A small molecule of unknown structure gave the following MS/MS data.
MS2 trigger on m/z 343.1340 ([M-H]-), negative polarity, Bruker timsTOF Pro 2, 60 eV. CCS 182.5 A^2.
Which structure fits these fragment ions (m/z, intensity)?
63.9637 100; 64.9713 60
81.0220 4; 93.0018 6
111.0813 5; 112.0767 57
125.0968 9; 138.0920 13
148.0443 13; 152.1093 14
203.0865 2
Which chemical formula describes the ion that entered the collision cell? C15H23N2O5S-
Major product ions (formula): 152.1093 C9H14NO-, 148.0443 C5H10NO2S-, 138.0920 C8H12NO-, 125.0968 C8H13O-, 112.0767 C6H10NO-, 93.0018 C2H5O2S-, 64.9713 HO2S-, 63.9637 O2S-
Loss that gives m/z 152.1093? C6H9NO4S
Give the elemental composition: C15H24N2O5S
Number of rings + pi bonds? 5
What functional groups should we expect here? carboxylic acid; amide; sulfonamide; piperidine
Translate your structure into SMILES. O=C(O)C1CCCN(S(=O)(=O)C2CN(C(=O)C3CCCC3)C2)C1
